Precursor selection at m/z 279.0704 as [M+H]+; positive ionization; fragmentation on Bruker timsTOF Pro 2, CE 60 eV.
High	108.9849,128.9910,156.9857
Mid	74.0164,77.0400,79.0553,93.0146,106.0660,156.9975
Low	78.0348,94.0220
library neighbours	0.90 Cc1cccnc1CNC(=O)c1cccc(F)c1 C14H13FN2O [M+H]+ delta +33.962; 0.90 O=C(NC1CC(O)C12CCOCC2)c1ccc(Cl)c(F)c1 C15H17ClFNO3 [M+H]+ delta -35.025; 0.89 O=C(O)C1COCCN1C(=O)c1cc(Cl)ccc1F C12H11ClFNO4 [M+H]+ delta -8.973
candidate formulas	C14H12ClFN2O (+3.3 ppm), C7H14N6O2S2 (+4.2 ppm), C10H18Cl2F2O2 (-7.4 ppm), C11H16ClFN2OS (-8.9 ppm); 41 CHNOPSFCl formulas within 10 ppm
formula	C14H12ClFN2O
fragments	156.9857 C7H3ClFO+, 128.9910 C6H3ClF+, 94.0220 C6H3F+, 93.0146 C6H2F+
groups	amide, benzene ring, pyridine, aryl fluoride, aryl chloride
smiles	Cc1cccnc1CNC(=O)c1cc(Cl)ccc1F
